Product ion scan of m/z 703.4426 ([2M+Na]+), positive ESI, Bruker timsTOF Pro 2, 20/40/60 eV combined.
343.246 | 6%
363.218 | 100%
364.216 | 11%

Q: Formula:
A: C20H28N4O
Q: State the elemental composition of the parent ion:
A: C40H56N8NaO2+
